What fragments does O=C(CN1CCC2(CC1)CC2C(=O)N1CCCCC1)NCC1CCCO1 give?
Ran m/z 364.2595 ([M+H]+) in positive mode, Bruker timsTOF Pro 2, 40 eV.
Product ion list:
- HIGH (> 30 %): 114.0916 121.0650 150.0919 152.1073 235.1808
- MID (5–30 %): 84.0811 86.0966 98.0965 112.0760 171.1132 178.0864 192.1385 194.1539 206.1541 279.1708 364.2601
CCS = 196.0
